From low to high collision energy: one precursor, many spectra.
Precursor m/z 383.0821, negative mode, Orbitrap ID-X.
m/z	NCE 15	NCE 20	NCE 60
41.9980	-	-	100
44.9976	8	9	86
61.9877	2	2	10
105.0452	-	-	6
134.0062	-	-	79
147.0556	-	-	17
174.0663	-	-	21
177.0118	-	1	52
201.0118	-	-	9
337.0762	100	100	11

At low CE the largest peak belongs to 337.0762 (C17H13N4O2S-); by high CE, 41.9980 (CNO-) is largest.
1. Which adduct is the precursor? [M+HCOO]-
2. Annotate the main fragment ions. 337.0762 C17H13N4O2S-; 177.0118 C8H5N2OS-; 174.0663 C9H8N3O-; 147.0556 C8H7N2O-; 134.0062 C7H4NS-; 41.9980 CNO-
3. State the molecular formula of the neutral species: C17H14N4O2S
4. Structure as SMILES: Cn1nccc1-c1ccc(CNC(=O)c2ccc3ncsc3c2)o1
